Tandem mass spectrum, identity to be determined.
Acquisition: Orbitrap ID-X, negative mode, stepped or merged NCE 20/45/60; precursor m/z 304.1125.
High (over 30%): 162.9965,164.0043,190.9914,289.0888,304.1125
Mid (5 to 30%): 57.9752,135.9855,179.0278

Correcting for [M-H]-, the parent compound comes out at 304.1125 + 1.0073 = 305.1198 Da.
Only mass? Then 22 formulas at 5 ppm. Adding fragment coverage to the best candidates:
C15H19N3O2S -0.1 ppm, 76%
C9H18F3N3O5 -0.3 ppm, 71%
C14H21ClFNO3 +1.2 ppm, 67%
C12H20FN3O3S -3.8 ppm, 63%
The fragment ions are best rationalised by C15H19N3O2S (delta -0.1 ppm, RDBE 8).
Can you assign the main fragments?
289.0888 C14H15N3O2S-, loss of a methyl radical (CH3)
190.9914 C8H3N2O2S-, loss of C7H15N
179.0278 C8H7N2OS-, loss of C7H11NO
164.0043 C7H4N2OS-, loss of C8H14NO
162.9965 C7H3N2OS-, loss of C8H15NO
Confirmed: c12ccc(OC)cc1sc(NC(=O)CC1CCNCC1)n2 (C15H19N3O2S).
